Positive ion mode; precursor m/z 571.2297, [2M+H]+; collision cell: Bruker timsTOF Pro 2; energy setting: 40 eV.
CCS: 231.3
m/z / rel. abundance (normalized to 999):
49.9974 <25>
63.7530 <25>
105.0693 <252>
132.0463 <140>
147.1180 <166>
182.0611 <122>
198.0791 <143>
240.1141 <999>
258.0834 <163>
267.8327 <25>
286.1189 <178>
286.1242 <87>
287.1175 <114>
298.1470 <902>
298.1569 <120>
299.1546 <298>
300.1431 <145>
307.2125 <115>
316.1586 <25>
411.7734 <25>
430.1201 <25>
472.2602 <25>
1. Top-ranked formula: C15H15N3O3
2. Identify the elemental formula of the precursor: C30H31N6O6+
3. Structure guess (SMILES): O=C(O)Cc1cccc(NC(=O)c2cnn(C3CC3)c2)c1
